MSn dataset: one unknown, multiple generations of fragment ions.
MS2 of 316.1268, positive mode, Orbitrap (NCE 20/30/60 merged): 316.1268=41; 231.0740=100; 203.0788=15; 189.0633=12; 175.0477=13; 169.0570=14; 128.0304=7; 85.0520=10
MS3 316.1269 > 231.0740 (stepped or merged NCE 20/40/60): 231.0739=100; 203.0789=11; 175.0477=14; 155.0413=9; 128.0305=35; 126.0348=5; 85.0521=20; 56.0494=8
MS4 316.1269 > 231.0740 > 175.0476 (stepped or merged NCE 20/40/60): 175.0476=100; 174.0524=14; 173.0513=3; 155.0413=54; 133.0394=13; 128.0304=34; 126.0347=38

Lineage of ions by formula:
C14H17F3N3O2+ -(C4H7NO)-> C10H10F3N2O+ -(C3H4O)-> C7H6F3N2+
1. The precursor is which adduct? [M+H]+
2. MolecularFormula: C14H16F3N3O2
3. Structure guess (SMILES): O=C(NC1CC1)C1CN(c2ncccc2C(F)(F)F)CCO1
